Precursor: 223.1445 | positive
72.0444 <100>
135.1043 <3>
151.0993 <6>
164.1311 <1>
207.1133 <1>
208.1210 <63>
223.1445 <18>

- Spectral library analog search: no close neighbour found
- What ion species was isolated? [M]+
- Proposed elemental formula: C12H19N2O2+
- Which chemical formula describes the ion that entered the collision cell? C12H19N2O2+
- What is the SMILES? CN(C)C(=O)Oc1cccc([N+](C)(C)C)c1
- Compound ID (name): Neostigmine
- Instrument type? Orbitrap ID-X
- Collision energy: NCE 45%
